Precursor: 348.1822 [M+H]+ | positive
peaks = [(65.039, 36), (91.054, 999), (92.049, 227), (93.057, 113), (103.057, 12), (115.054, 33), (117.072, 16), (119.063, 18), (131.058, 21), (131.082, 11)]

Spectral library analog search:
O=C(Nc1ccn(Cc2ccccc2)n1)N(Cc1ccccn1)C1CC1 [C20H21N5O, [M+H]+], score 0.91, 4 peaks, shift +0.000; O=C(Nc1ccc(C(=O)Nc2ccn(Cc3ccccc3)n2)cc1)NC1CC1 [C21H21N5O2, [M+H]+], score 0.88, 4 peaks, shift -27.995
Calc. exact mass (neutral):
347.1746
Formula:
C20H21N5O
Predicted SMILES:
c1(Cn2cc(C(=O)NC(c3ccccc3)C3CCC3)nn2)cccnc1
Name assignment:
N-[cyclobutyl(phenyl)methyl]-1-[(pyridin-3-yl)methyl]-1H-1,2,3-triazole-4-carboxamide
Which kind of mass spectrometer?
Bruker timsTOF Pro 2
Collision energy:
60 eV
CCS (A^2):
183.5
